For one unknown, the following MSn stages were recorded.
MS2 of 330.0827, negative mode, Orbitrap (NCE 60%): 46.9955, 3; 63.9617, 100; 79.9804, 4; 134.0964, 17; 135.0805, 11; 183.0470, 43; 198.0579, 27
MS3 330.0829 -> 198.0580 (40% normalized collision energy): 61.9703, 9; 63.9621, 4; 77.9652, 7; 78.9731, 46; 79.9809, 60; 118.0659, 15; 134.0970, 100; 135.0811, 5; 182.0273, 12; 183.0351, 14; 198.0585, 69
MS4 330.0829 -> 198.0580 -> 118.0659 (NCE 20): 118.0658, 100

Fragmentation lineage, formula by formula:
C14H20NO4S2- -(C5H8O2S)-> C9H12NO2S-
What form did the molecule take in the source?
[M-H]-
Top-ranked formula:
C14H21NO4S2
Name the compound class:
Carboxylic acids and derivatives / Amino acids, peptides, and analogues
2D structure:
c1cc(C(C)C)ccc1S(=O)(=O)NC(CCSC)C(=O)O
